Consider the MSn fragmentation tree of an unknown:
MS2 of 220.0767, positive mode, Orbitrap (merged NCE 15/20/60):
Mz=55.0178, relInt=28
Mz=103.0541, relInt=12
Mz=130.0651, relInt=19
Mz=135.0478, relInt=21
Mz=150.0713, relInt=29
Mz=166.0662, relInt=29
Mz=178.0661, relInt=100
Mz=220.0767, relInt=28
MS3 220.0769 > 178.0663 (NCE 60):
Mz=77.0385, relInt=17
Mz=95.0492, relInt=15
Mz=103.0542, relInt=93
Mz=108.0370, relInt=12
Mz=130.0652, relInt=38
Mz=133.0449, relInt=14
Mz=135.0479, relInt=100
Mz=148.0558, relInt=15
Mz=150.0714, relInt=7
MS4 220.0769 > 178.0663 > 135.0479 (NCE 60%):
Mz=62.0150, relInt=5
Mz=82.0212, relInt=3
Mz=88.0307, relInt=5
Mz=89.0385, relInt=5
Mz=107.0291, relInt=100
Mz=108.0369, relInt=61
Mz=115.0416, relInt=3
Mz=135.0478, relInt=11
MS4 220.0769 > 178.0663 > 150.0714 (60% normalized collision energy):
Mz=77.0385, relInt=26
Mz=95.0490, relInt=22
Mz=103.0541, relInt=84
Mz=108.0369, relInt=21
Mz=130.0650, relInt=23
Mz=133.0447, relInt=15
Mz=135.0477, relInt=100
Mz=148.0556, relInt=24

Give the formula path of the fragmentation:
C12H11FNO2+ -(C2H2O)-> C10H9FNO+ -(C2H3O)-> C8H6FN+
C12H11FNO2+ -(C2H2O)-> C10H9FNO+ -(CO)-> C9H9FN+
Question: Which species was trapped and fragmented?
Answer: [M+H-H2O]+
Question: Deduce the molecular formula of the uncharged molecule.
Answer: C12H12FNO3
Question: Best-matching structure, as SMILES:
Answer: O=C(O)CCN1C(=O)CCc2cc(F)ccc21
Question: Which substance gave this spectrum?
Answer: 3-(6-fluoro-2-oxo-1,2,3,4-tetrahydroquinolin-1-yl)propanoic acid
